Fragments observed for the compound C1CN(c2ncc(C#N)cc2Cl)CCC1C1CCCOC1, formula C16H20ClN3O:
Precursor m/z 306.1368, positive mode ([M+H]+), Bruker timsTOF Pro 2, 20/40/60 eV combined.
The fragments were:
79.055,2
92.038,3
103.030,8
109.980,3
130.040,4
136.991,16
139.006,5
164.002,3
166.017,100
180.033,4
192.033,5
218.049,2
306.137,92
